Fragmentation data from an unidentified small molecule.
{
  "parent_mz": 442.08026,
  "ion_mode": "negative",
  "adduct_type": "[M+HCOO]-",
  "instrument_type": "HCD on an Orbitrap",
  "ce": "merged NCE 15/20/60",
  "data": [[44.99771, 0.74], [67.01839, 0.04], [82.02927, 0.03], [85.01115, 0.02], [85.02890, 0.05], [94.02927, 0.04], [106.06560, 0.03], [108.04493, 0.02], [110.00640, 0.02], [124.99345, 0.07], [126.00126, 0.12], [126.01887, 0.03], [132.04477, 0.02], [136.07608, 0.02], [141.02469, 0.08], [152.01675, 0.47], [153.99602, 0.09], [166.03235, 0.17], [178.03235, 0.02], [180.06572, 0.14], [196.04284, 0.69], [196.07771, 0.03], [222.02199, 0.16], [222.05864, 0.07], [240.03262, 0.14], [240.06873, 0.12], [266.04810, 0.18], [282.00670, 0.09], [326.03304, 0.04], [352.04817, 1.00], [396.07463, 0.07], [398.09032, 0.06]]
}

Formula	C17H19NO8S
Name	Faropenem daloxate
Smiles	N12C(=O)C(C(C)O)C1SC(C1CCCO1)=C2C(=O)OCc1oc(=O)oc1C
